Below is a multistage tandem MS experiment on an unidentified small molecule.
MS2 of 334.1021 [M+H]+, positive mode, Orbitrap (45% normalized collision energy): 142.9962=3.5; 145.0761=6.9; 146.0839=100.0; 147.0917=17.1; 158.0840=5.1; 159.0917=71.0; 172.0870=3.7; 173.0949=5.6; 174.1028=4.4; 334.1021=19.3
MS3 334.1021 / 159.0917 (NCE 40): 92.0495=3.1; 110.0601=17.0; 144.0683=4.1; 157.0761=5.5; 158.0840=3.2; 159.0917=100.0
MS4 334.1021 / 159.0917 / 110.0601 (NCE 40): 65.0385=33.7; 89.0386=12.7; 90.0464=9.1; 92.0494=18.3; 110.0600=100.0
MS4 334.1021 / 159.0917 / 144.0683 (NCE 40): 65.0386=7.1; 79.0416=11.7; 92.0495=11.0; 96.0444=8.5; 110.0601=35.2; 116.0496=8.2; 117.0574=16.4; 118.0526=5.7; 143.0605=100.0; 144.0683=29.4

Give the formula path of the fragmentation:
C16H17FN3O2S+, minus C6H6FNO2S gives C10H11N2+, minus CH3 gives C9H8N2+
{"formula": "C16H16FN3O2S", "smiles": "n12ccc(C)cc1nc(CCNS(=O)(=O)c1ccc(F)cc1)c2"}
